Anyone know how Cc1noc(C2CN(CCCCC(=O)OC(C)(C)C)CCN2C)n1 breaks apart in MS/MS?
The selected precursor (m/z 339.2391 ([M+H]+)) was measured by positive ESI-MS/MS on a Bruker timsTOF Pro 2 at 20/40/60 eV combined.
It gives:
strong (>30%): 283.1769 [C13H23N4O3+] 199.1448 [C10H19N2O2+] 98.0846 [C5H10N2+]
medium (5-30%): 339.2391 [C17H31N4O3+] 255.2072 [C14H27N2O2+] 184.1212 [C9H16N2O2+] 156.1027 [C8H14NO2+] 101.0605 [C5H9O2+] 70.0655 [C4H8N+]
weak (<5%): 198.1366 [C10H18N2O2+] 97.0767 [C5H9N2+] 83.0494 [C5H7O+]
Ion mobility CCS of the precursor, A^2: 179.0
